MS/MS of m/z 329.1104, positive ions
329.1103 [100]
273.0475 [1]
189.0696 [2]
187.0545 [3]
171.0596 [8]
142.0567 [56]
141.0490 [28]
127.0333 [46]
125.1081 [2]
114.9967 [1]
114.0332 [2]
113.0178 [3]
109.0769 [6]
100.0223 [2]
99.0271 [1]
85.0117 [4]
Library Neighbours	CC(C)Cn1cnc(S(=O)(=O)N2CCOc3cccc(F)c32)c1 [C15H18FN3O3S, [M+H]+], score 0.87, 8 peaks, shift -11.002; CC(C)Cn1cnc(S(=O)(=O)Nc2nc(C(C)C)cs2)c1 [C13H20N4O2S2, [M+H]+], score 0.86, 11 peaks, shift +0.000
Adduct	[M+H]+
Formula	C13H20N4O2S2
Fragments	142.0567 C6H10N2S+; 141.0490 C6H9N2S+; 127.0333 C5H7N2S+
Rdbe	6
Smiles	CCc1nc(NS(=O)(=O)c2cn(CC(C)C)cn2)sc1C
Instrument	Bruker timsTOF Pro 2
Collision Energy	20/40/60 eV combined
Ccs	176.6
